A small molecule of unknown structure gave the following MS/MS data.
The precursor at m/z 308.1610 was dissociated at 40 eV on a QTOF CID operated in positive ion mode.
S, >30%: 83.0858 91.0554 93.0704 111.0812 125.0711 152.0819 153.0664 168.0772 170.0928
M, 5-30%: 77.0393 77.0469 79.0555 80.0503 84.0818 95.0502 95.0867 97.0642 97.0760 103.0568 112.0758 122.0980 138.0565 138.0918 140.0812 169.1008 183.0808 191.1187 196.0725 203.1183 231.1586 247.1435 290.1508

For [M+H]+ the neutral molecule weighs 308.1610 - 1.0073 = 307.1537.
21 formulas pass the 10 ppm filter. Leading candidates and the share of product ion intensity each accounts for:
C15H21N3O4 +1.7 ppm, 99%
C9H22N7O3P +5.0 ppm, 98%
C13H18FN7O -6.4 ppm, 98%
C13H20F3N3O2 +9.6 ppm, 96%
Tie-break: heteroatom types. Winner C15H21N3O4 (+1.7 ppm, RDBE 7); runner-up C9H22N7O3P needs more element kinds.
Main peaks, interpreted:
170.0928 C7H12N3O2+, loss of C8H10O2
168.0772 C7H10N3O2+, loss of C8H12O2
153.0664 C7H9N2O2+, loss of C8H13NO2
111.0812 C7H11O+, loss of C8H11N3O3
93.0704 C7H9+, loss of C8H13N3O4
91.0554 C7H7+, loss of C8H15N3O4
83.0858 C6H11+, loss of C9H11N3O4
For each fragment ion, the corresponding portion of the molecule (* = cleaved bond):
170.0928 *N1CCC(c2n[nH]c(=O)o2)CC1
168.0772 *N1CCC(c2n[nH]c(=O)o2)CC1
153.0664 *CCC(CC*)c1n[nH]c(=O)o1
111.0812 *C12CCCC1OCC2
Output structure O=C(N1CCC(c2n[nH]c(=O)o2)CC1)C12CCCC1OCC2, formula C15H21N3O4.
